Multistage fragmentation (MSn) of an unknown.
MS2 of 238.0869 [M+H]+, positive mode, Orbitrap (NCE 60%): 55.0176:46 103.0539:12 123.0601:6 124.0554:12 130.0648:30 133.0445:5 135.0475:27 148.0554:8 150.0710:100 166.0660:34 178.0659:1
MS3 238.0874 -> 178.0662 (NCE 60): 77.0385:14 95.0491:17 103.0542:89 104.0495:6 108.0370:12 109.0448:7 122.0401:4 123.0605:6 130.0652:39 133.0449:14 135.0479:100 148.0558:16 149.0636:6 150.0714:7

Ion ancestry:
C12H13FNO3+ -(C2H4O2)-> C10H9FNO+
{"formula": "C12H12FNO3", "smiles": "O=C(O)CCN1C(=O)CCc2cc(F)ccc21", "name": "3-(6-fluoro-2-oxo-1,2,3,4-tetrahydroquinolin-1-yl)propanoic acid"}
